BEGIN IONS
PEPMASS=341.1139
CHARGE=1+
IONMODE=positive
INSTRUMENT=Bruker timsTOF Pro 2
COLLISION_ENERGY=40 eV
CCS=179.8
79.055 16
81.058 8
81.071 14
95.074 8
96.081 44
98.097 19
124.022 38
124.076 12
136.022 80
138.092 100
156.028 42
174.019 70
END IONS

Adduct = [M+H]+
Neutral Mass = 340.1057
Precursor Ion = C16H19F2N2O2S+
Formula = C16H18F2N2O2S
Rdbe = 8
Groups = amide, thioether, benzene ring
Smiles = CCC(C(=O)Nc1ccc(SC(F)F)cc1)c1c(C)noc1C
